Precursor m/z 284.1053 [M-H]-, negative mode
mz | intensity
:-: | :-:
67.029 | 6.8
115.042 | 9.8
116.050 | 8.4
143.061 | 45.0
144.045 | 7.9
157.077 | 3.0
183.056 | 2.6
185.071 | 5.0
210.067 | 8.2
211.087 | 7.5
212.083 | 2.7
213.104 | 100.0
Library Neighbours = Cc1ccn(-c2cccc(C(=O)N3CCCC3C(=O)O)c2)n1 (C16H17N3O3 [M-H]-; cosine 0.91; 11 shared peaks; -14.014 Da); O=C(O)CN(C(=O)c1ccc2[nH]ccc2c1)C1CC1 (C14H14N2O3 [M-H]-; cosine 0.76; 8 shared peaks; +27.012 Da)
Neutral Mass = 285.1113
Formula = C15H15N3O3
Fragments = 213.104 C13H13N2O-; 210.067 C12H8N3O-; 144.045 C9H6NO-; 143.061 C9H7N2-; 116.050 C8H6N-
Smiles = N1(C(=O)c2cccc(-n3cccn3)c2)CCCC1C(=O)O
Instrument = Bruker timsTOF Pro 2
Collision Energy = 40 eV
Ccs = 165.7
